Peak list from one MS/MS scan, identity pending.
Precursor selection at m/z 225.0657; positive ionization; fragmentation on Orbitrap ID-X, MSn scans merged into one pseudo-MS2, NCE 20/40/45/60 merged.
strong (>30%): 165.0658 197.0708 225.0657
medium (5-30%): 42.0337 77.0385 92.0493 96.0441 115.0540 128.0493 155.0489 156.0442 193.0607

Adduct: [M+H-H2O]+. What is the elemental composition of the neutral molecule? C13H10N2O3. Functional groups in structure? carboxylic acid; benzene ring; furan; pyrazole. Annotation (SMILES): c1ccc2occ(-c3nn(C)cc3C(=O)O)c2c1.
